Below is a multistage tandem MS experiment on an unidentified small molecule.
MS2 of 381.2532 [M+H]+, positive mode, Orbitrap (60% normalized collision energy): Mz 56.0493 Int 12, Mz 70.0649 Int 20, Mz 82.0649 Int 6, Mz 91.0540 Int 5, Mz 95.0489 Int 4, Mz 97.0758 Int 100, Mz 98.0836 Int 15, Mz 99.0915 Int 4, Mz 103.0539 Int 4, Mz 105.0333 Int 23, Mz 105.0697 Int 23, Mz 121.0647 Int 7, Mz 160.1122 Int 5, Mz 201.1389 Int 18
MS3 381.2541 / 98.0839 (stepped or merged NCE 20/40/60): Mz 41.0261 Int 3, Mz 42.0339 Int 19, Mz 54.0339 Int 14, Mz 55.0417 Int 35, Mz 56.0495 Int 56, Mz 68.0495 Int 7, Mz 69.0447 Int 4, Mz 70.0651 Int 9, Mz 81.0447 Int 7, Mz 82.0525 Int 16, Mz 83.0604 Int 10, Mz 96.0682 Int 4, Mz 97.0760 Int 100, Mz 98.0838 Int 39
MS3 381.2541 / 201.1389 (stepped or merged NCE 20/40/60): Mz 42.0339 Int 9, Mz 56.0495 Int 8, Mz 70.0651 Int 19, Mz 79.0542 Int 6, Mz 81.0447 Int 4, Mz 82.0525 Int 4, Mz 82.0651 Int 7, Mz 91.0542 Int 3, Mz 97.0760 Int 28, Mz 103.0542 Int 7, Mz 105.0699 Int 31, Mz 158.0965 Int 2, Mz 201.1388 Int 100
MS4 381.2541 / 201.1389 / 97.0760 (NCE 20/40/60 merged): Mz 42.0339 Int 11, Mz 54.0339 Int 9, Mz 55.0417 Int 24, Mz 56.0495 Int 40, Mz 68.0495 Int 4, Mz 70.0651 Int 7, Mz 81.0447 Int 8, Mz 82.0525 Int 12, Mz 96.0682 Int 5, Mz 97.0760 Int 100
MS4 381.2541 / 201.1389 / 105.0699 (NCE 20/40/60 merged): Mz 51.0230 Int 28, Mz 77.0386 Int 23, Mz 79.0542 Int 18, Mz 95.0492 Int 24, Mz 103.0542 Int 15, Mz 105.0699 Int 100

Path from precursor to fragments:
C24H33N2O2+, minus C19H23O2 gives C5H10N2+
C24H33N2O2+, minus C11H16O2 gives C13H17N2+, minus C8H8 gives C5H9N2+
C24H33N2O2+, minus C11H16O2 gives C13H17N2+, minus C5H8N2 gives C8H9+
formula: C24H32N2O2
smiles: CCOC(CN1CCN(CC(C)C(=O)c2ccccc2)CC1)c1ccccc1
name: Eprazinone
